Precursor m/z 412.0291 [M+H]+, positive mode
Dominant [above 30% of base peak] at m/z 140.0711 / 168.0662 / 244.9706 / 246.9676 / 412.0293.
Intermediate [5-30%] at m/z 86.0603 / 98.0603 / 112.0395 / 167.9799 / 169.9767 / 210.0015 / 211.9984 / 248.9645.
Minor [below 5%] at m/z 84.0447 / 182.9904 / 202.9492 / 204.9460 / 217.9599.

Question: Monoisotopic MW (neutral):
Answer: 411.0211
Question: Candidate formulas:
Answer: C10H14ClF4N5O2S2 (+1.1 ppm), C17H15Cl2N3O3S (+1.7 ppm), C15H20Cl2NO4PS (-2.3 ppm); 242 CHNOPSFCl formulas within 10 ppm
Question: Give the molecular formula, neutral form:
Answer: C17H15Cl2N3O3S
Question: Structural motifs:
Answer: amide, imide, benzene ring, thiazole, aryl chloride
Question: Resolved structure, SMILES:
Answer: O=C(CCCN1C(=O)CCC1=O)Nc1nc(-c2cc(Cl)ccc2Cl)cs1
Question: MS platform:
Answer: Bruker timsTOF Pro 2
Question: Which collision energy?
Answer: 20/40/60 eV combined
Question: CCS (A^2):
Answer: 194.5
